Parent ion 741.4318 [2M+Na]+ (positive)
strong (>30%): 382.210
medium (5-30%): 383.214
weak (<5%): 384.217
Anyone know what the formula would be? C20H29N3O3. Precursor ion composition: C40H58N6NaO6+. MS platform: Bruker timsTOF Pro 2. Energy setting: 40 eV. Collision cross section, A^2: 272.2.
